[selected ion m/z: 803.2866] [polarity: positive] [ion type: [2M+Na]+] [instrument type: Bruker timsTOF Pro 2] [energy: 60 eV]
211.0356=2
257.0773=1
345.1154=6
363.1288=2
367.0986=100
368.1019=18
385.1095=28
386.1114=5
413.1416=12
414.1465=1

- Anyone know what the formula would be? C19H20F2N4O3
- Note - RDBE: 11
- Which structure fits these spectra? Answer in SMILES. CCOC(=O)c1c(C)nn2c(=O)cc(CN(CC)c3ccc(F)c(F)c3)[nH]c12
